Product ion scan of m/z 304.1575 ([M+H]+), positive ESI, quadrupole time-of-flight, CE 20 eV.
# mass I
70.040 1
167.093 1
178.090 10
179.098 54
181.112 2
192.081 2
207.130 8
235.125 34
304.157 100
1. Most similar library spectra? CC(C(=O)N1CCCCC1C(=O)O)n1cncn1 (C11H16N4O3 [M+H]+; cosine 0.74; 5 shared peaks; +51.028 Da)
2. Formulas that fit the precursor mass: C17H22ClN3 (0.0 ppm), C7H20ClF2N9 (+1.3 ppm), C15H18FN5O (+2.3 ppm), C11H23F2NO6 (+2.9 ppm), C18H17N5 (+6.0 ppm); 21 CHNOPSFCl formulas within 10 ppm
3. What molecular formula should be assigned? C15H18FN5O
4. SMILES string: CC(C(=O)N1CCN(c2ccc(F)cc2)CC1)n1cncn1
